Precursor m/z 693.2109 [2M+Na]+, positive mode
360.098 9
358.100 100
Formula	C16H18FN3O2S
Instrument	Bruker timsTOF Pro 2
Collision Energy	stepped 20/40/60 eV
Ccs	250.2
